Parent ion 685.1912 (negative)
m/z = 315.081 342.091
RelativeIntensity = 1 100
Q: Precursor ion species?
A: [2M-H]-
Q: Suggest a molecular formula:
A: C17H17N3O3S
Q: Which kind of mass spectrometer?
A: Bruker timsTOF Pro 2
Q: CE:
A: 40 eV
Q: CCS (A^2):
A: 246.0
